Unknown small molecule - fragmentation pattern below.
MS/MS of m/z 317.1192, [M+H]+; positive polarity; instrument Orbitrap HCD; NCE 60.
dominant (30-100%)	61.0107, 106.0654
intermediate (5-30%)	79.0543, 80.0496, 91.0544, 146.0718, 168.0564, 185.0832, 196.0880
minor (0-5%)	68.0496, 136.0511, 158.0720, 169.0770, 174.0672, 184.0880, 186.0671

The [M+H]+ assignment implies a neutral mass of 317.1192 - 1.0073 = 316.1119 Da.
5 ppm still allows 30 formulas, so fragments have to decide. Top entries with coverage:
C11H17FN6O2S +0.5 ppm, 85%
C12H21N4O2PS -1.1 ppm, 82%
C14H16N6OS +4.1 ppm, 100%
On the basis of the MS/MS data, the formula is C14H16N6OS (+4.1 ppm; 10 rings and double bonds).
Fragments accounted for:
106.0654 C7H8N+, loss of C7H9N5OS
91.0544 C7H7+, loss of C7H10N6OS
80.0496 C5H6N+, loss of C9H11N5OS
79.0543 C6H7+, loss of C8H10N6OS
68.0496 C4H6N+, loss of C10H11N5OS
61.0107 C2H5S+, loss of C12H12N6O
Conclusion: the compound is CSCCC(C(=O)Nc1ccn2nnnc2c1)n1cccc1, formula C14H16N6OS.
Stereochemistry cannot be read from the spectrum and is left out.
